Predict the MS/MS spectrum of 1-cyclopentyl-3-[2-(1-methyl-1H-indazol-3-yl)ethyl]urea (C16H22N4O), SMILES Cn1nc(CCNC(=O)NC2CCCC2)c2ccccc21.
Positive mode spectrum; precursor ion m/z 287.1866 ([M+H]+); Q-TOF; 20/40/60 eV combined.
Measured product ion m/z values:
S (over 30%): m/z 159.093 [C10H11N2+] 176.119 [C10H14N3+] 202.098 [C11H12N3O+]
M (5 to 30%): m/z 117.058 119.061 [C7H7N2+] 144.069 [C9H8N2+] 287.187 [C16H23N4O+]
W (up to 5%): m/z 77.039 [C6H5+] 86.097 [C5H12N+] 92.050 [C6H6N+] 106.066 115.055 118.054 [C7H6N2+] 130.066 [C9H8N+]
